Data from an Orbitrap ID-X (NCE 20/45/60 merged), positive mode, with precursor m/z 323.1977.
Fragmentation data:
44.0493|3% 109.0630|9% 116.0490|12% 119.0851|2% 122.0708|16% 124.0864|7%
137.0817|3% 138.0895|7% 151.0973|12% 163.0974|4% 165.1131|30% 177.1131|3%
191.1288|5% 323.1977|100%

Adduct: [M+H]+
Formula: C18H22N6
Smiles: CN(C)c1ccc(N2CCN(Cc3ccc(C#N)cc3)CC2)nn1
